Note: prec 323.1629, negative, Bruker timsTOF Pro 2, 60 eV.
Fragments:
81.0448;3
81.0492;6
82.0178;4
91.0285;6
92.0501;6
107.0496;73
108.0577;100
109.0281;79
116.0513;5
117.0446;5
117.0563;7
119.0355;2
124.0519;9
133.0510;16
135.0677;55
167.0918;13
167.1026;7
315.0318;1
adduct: [M-H]-
neutral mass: 324.1699
formula: C17H20N6O
fragments: 167.0918 C7H11N4O-; 135.0677 C6H7N4-; 133.0510 C6H5N4-; 124.0519 C5H6N3O-; 92.0501 C6H6N-; 91.0285 C5H3N2-; 81.0448 C4H5N2-
groups: methoxy, tertiary amine, benzene ring, pyrrolidine, pyrazole
name: 4-[(3S,4S)-4-methoxy-1-[(1-phenyl-1H-pyrazol-4-yl)methyl]pyrrolidin-3-yl]-1H-1,2,3-triazole
smiles: COC1CN(Cc2cnn(-c3ccccc3)c2)CC1c1c[nH]nn1
